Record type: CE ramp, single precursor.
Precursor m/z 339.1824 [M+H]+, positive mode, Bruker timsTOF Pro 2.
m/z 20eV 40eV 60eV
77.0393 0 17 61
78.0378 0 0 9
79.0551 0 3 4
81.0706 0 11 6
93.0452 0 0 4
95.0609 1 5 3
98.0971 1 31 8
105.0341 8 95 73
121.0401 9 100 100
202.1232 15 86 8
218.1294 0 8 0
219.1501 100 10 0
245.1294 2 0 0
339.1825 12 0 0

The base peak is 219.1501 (C13H19N2O+) when the collision energy is low and 121.0401 (C6H5N2O+) when it is high.
fragments	219.1501 C13H19N2O+, 202.1232 C13H16NO+, 121.0401 C6H5N2O+, 105.0341 C7H5O+, 98.0971 C6H12N+, 81.0706 C6H9+, 77.0393 C6H5+
formula	C19H22N4O2
smiles	C(=O)(Nc1cccnc1)N1CCCCC1CNC(=O)c1ccccc1
